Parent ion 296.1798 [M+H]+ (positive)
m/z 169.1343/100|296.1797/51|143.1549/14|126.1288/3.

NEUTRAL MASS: 295.1718
FORMULA: C15H25N3OS
PRECURSOR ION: C15H26N3OS+
FRAGMENTS: 169.1343 C9H17N2O+; 143.1549 C8H19N2+; 126.1288 C8H16N+
SMILES: CCN1CCCC(CNC(=O)NCCc2cccs2)C1
NAME: 1-[(1-ethylpiperidin-3-yl)methyl]-3-[2-(thiophen-2-yl)ethyl]urea
INSTRUMENT: Bruker timsTOF Pro 2
COLLISION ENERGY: 20 eV
CCS: 169.9
